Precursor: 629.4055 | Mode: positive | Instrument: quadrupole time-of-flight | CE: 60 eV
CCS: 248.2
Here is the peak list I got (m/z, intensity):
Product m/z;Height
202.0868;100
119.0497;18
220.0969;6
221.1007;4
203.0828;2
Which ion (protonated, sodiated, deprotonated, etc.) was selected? [2M+H]+. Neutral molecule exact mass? 314.1994. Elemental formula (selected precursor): C38H53N4O4+. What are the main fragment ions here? 202.0868 C12H12NO2+, 119.0497 C8H7O+. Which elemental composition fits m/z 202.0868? C12H12NO2+. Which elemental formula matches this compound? C19H26N2O2. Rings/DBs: 8. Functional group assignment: amide; lactam; benzene ring. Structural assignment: CC(C)C1(CNC(=O)c2cccc(CN3CCCC3=O)c2)CC1.
